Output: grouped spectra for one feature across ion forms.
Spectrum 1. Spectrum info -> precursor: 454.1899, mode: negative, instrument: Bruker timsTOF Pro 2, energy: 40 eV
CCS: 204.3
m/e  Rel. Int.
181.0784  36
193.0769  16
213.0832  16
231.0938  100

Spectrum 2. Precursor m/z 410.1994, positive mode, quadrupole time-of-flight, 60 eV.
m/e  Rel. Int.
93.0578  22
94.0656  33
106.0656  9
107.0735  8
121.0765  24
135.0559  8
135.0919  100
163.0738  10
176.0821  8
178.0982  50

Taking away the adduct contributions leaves 409.1917 from 454.1899 as [M+HCOO]-, 409.1921 from 410.1994 as [M+H]+.
Formula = C22H24FN5O2
Fragments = from the [M+H]+ precursor, 176.0821 C9H10N3O+; 135.0919 C8H11N2+; 121.0765 C7H9N2+; 106.0656 C7H8N+; 94.0656 C6H8N+
Smiles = CN(C)c1ccc(CNC(=O)C2CCOC2c2cnn(-c3ccccc3F)c2)cn1
